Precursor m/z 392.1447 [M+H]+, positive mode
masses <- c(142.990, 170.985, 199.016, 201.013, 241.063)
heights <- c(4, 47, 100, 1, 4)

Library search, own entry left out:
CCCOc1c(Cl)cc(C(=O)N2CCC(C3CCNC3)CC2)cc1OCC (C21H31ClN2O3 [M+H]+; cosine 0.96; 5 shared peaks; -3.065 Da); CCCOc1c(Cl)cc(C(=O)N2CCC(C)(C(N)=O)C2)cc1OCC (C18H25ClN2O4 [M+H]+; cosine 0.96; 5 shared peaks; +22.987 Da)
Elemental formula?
C18H24ClF2NO4
Molecular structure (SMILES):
CCCOc1c(Cl)cc(C(=O)N2CCOCC2CC(F)F)cc1OCC
Name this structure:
4-(3-chloro-5-ethoxy-4-propoxybenzoyl)-3-(2,2-difluoroethyl)morpholine
MS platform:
Bruker timsTOF Pro 2
CE:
40 eV
Collision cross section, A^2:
191.8
